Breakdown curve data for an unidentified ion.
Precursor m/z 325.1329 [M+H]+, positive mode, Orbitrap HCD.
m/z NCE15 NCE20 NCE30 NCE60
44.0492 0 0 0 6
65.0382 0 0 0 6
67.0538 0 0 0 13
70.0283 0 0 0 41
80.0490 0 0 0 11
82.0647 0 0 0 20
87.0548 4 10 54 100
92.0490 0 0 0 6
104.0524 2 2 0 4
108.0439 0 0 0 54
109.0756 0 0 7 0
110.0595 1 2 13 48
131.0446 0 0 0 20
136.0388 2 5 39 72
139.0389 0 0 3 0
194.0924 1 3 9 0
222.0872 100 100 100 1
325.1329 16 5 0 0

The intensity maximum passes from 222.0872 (C10H12N3O3+) at low energy to 87.0548 (C3H7N2O+) at high energy.
Question: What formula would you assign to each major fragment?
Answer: 222.0872 C10H12N3O3+, 136.0388 C7H6NO2+, 110.0595 C6H8NO+, 108.0439 C6H6NO+, 87.0548 C3H7N2O+, 82.0647 C5H8N+, 80.0490 C5H6N+, 70.0283 C3H4NO+
Question: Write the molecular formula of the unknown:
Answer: C14H20N4O3S
Question: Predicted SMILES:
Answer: O=C1NCCN1C(=O)NCC(c1ccco1)N1CCSCC1
